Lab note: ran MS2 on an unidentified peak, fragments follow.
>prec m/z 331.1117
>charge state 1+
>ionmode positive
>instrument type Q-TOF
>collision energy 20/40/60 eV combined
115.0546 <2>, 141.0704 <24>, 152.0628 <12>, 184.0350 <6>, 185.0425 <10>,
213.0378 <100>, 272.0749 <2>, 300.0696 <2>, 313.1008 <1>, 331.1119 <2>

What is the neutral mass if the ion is [M+H]+? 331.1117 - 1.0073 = 330.1044 Da.
Filtering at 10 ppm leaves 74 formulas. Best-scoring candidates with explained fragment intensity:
C9H20ClFN6O2S +1.0 ppm, 80%
C8H20FN6O3PS +1.5 ppm, 100%
C17H18N2O3S +1.8 ppm, 100%
C12H19ClN6OS +4.4 ppm, 82%
C11H19N6O2PS +5.0 ppm, 99%
Equal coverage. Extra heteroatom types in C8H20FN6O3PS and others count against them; C17H18N2O3S stands (+1.8 ppm, RDBE 10).
Main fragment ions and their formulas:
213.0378 C13H9OS+, loss of C4H10N2O2
185.0425 C12H9S+, loss of C5H10N2O3
184.0350 C12H8S+, loss of C5H11N2O3
Fragments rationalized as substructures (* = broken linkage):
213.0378 *C(=O)c1cc2c(s1)-c1ccccc1CC2
185.0425 *c1cc2c(s1)-c1ccccc1CC2
184.0350 *c1cc2c(s1)-c1ccccc1CC2
Pretty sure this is CNC(=O)C(O)CNC(=O)c1cc2c(s1)-c1ccccc1CC2 - formula checks out as C17H18N2O3S.
